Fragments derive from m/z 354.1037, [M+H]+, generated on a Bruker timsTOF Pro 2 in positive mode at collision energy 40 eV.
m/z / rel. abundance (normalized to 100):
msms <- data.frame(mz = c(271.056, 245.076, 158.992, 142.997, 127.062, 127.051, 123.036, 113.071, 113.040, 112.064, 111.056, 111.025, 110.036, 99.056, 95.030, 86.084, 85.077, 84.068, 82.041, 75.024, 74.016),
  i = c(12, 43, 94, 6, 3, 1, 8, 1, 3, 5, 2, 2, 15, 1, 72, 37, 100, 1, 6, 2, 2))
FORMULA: C14H16FN5O3S
NAME: 4-(4-fluorobenzenesulfonyl)-N-(1H-pyrazol-4-yl)piperazine-1-carboxamide
SMILES: O=C(Nc1cn[nH]c1)N1CCN(S(=O)(=O)c2ccc(F)cc2)CC1
